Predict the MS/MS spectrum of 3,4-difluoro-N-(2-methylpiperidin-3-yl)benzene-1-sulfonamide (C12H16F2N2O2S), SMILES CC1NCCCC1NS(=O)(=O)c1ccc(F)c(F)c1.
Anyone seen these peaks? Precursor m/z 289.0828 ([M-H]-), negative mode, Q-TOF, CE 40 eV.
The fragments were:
    113.021	38
    128.032	71
    129.015	22
    159.057	3
    159.980	4
    176.983	54
    177.071	19
    191.993	100
    225.120	6
    289.083	53
